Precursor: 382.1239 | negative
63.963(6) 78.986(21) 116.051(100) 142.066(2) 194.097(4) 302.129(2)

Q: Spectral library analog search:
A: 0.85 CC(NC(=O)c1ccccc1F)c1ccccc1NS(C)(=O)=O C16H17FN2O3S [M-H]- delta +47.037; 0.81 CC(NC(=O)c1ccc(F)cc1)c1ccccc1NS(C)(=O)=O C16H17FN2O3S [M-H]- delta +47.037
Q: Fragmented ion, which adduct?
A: [M-H]-
Q: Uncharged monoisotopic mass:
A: 383.1304
Q: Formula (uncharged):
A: C20H21N3O3S
Q: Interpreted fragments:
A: 116.051 C8H6N-; 78.986 CH3O2S-; 63.963 O2S-
Q: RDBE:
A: 12
Q: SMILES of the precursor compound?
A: Cc1cc(C(=O)NCc2ccc(CS(C)(=O)=O)cc2)nn1-c1ccccc1
Q: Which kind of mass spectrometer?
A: Bruker timsTOF Pro 2
Q: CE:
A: 40 eV
Q: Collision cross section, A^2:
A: 198.9
